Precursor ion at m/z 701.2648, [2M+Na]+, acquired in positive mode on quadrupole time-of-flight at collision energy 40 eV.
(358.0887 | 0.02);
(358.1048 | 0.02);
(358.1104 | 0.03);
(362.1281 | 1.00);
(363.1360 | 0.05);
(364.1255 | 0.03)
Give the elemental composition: C19H18FN3O2. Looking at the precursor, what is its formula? C38H36F2N6NaO4+. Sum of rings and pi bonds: 12.
